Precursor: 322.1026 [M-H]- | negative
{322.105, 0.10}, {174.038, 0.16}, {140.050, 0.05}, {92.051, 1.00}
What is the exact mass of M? 323.1092
Which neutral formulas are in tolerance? C18H17N3OS (+2.0 ppm), C7H17ClF3N7O2 (+4.5 ppm), C12H19ClF5NO (+7.3 ppm), C15H21N3OS2 (-8.4 ppm); 54 CHNOPSFCl formulas within 10 ppm
What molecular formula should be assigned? C18H17N3OS
Write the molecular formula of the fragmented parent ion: C18H16N3OS-
Which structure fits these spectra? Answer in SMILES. Cc1sc(CNC(=O)Cc2cccnc2)nc1-c1ccccc1
What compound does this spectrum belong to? N-[(5-methyl-4-phenyl-1,3-thiazol-2-yl)methyl]-2-(pyridin-3-yl)acetamide
Instrument: Bruker timsTOF Pro 2
Which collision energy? 20 eV
CCS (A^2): 186.3
